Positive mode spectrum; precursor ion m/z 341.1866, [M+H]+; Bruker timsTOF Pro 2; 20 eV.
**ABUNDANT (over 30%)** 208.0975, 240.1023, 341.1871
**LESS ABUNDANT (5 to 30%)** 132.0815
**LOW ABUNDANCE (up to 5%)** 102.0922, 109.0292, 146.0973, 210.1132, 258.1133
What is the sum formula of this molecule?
C20H24N2O3
Please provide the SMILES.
CC1Cc2ccccc2N1Cc1occc1C(=O)N1CCCC(O)C1
